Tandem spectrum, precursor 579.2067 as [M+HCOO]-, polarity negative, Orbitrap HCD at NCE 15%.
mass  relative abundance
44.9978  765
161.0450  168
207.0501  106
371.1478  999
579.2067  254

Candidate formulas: C22H43ClO8S2 (-0.5 ppm), C27H34O11 (-3.0 ppm), C24H34F4N4OS2 (-4.7 ppm); 225 CHNOPSFCl formulas within 5 ppm
So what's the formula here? C27H34O11
Q: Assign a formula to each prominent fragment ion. 371.1478 C21H23O6-; 161.0450 C6H9O5-; 44.9978 CHO2-
Unsaturation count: 11
Can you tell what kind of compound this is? Lignan glycosides
NP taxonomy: Shikimates and Phenylpropanoids / Lignans
Structure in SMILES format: COc1ccc(C2OCC3C(c4ccc(OC5OC(CO)C(O)C(O)C5O)c(OC)c4)OCC23)cc1OC
Compound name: Phillyrin
